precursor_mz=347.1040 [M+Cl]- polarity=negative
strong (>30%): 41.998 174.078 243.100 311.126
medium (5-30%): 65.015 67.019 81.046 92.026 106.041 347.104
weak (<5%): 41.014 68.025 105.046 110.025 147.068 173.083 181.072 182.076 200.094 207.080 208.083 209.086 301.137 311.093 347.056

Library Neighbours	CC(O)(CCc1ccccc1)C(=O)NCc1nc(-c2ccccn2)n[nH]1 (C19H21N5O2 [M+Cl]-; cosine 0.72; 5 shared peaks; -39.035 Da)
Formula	C15H16N6O2
Fragments	311.126 C15H15N6O2-, 243.100 C11H11N6O-, 174.078 C8H8N5-, 65.015 C3HN2-, 41.998 CNO-
Groups	amide; furan; imidazole; pyrimidine
Smiles	Cc1nccn1-c1cc(NCCNC(=O)c2ccco2)ncn1
Instrument	Orbitrap ID-X, MSn scans merged into one pseudo-MS2
Collision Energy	NCE 15/20/40/60 merged
